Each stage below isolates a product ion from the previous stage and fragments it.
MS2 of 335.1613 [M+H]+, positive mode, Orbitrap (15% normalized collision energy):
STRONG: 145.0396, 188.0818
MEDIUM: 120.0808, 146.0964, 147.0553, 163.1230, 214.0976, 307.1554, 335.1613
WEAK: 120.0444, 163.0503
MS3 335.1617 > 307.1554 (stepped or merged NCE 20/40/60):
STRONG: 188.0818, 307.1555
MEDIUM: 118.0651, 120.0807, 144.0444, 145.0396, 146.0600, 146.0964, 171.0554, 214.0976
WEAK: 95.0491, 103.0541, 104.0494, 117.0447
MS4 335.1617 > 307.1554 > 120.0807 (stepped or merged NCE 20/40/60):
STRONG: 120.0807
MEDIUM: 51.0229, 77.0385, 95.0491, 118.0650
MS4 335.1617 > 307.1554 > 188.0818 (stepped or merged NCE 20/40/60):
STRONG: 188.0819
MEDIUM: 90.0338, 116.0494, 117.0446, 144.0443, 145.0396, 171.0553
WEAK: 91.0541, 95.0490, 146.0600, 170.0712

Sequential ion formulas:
C18H19N6O+ -(N2)-> C18H19N4O+ -(C10H9N3O)-> C8H10N+
Q: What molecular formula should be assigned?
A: C18H18N6O
Q: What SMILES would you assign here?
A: n1(-c2ccccc2C(=O)N2CCN(c3ccccc3)CC2)cnnn1
